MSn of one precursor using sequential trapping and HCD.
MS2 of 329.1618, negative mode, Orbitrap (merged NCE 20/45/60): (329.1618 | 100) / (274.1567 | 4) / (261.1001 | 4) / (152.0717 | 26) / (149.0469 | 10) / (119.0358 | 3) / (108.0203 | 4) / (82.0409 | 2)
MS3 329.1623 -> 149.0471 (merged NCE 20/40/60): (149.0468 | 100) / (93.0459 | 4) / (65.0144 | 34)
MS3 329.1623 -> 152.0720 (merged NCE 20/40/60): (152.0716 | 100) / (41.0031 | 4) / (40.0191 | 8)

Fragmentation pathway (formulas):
C17H21N4O3- -(C11H16O2)-> C6H5N4O-
C17H21N4O3- -(C9H11N3O)-> C8H10NO2-
By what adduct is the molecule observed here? [M-H]-. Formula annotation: C17H22N4O3. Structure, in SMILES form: CC(C1CC1)n1nccc1NC(=O)c1coc(C2CCOCC2)n1.
